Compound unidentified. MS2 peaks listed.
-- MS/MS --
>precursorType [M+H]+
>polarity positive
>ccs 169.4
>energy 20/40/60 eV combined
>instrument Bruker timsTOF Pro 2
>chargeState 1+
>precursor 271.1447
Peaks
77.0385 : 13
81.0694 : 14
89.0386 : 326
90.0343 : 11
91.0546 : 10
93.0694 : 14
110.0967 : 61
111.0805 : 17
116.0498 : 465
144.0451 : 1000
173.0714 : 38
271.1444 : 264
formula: C16H18N2O2
smiles: Cc1ccc(C(=O)N2CC(C3CCOC3)C2)cc1C#N
name: 2-methyl-5-[3-(oxolan-3-yl)azetidine-1-carbonyl]benzonitrile
